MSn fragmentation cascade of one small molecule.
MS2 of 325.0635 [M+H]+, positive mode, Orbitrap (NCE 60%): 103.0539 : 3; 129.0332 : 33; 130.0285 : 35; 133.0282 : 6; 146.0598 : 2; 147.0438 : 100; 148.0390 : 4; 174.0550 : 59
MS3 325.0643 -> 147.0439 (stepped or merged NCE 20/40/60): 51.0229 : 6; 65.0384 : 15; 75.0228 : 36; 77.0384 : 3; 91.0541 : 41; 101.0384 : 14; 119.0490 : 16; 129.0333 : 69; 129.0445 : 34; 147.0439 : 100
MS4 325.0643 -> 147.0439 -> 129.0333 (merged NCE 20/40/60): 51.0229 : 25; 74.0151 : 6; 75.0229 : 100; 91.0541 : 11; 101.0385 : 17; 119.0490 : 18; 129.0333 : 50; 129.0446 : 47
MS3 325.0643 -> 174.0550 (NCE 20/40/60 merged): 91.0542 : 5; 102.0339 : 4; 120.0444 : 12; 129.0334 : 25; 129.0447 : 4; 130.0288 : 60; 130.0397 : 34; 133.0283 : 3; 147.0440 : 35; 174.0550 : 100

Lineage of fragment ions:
C17H13N2O3S+ -(C7H5NOS)-> C10H8NO2+
What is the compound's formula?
C17H12N2O3S
Compound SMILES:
O=C1c2ccccc2C(=O)N1CCSc1nc2ccccc2o1
